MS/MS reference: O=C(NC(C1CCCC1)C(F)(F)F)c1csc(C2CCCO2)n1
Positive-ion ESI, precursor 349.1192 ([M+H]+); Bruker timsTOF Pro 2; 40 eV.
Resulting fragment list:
| Product m/z | int [%] | Ion |
| ----- | ----- | ----- |
| 182.0279 | 100 | C8H8NO2S+ |
| 71.0491 | 27 | C4H7O+ |
| 184.0251 | 6 |  |
| 111.9856 | 3 | C4H2NOS+ |
CCS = 181.5
